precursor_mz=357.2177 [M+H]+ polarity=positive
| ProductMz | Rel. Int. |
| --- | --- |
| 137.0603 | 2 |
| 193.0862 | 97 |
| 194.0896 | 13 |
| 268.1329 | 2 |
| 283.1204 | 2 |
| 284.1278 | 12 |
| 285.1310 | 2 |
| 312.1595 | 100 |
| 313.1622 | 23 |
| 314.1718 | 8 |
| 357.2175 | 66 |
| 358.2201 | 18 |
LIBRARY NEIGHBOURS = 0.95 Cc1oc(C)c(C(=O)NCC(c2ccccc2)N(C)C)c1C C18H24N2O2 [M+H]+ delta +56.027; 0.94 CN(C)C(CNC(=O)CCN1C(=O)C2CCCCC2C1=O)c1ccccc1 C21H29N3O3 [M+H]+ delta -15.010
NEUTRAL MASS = 356.2100
CANDIDATE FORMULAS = C21H28N2O3 (+1.2 ppm), C11H26F2N8O3 (+2.3 ppm), C14H25FN8O2 (+5.5 ppm), C16H34F2N2S2 (-7.6 ppm); 40 CHNOPSFCl formulas within 10 ppm
FORMULA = C21H28N2O3
GROUPS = amide; tertiary amine; benzene ring
SMILES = CCOc1ccc(C(=O)Nc2cc(CN(C)C)ccc2C)cc1OCC
NAME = N-{5-[(dimethylamino)methyl]-2-methylphenyl}-3,4-diethoxybenzamide
INSTRUMENT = Bruker timsTOF Pro 2
COLLISION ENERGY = 20 eV
CCS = 200.7
